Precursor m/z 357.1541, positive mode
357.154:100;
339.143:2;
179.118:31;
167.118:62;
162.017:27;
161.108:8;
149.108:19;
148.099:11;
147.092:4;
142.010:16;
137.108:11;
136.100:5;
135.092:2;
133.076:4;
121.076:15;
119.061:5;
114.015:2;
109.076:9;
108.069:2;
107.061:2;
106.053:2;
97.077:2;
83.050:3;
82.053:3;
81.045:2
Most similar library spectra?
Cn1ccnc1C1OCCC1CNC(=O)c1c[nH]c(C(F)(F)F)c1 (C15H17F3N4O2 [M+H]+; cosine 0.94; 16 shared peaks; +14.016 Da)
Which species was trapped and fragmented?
[M+H]+
If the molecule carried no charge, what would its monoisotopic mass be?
356.1460
Candidate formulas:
C11H25FN6O2S2 (+1.1 ppm), C16H19F3N4O2 (+2.3 ppm), C11H26ClN6O3P (-6.8 ppm), C13H23F3N4O2S (-7.2 ppm); 73 CHNOPSFCl formulas within 10 ppm
Chemical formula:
C16H19F3N4O2
Peak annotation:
179.118 C10H15N2O+, 167.118 C9H15N2O+, 162.017 C6H3F3NO+, 149.108 C9H13N2+, 148.099 C9H12N2+, 142.010 C6H2F2NO+, 137.108 C8H13N2+, 121.076 C7H9N2+
Suggested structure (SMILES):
C1(CNC(=O)c2c[nH]c(C(F)(F)F)c2)CCOC1c1nccn1CC
Instrument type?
Bruker timsTOF Pro 2
Energy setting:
20/40/60 eV combined
Collision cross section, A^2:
183.3
